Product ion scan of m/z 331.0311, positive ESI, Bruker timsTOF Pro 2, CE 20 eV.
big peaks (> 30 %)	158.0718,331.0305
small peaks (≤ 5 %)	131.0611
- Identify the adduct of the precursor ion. [M+H]+
- Elemental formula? C13H11BrN6
- Present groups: pyridine, pyrazole, pyrimidine, aryl bromide
- Predicted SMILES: Brc1cncnc1NCc1cccnc1-n1cccn1
- Name: 5-bromo-N-{[2-(1H-pyrazol-1-yl)pyridin-3-yl]methyl}pyrimidin-4-amine
